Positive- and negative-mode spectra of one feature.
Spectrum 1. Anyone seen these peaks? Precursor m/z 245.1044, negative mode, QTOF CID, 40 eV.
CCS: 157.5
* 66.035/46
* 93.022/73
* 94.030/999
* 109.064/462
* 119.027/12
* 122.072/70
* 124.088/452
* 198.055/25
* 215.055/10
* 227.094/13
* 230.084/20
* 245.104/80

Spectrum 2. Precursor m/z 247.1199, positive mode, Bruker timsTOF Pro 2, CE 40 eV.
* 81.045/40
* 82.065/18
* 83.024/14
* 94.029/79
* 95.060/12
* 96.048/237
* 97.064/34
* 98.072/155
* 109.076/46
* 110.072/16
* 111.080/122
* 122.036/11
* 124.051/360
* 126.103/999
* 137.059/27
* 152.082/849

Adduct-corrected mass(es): 246.1117 from 245.1044 as [M-H]-; 246.1126 from 247.1199 as [M+H]+.
1. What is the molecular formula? C12H14N4O2
2. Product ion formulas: from the [M+H]+ precursor, 152.082 C7H10N3O+; 126.103 C6H12N3+; 124.051 C5H6N3O+; 98.072 C4H8N3+; 94.029 C5H4NO+
3. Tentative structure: Oc1cccnc1C(=O)Nc1cc(CC)nn1C
4. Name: N-(3-ethyl-1-methyl-1H-pyrazol-5-yl)-3-hydroxypyridine-2-carboxamide
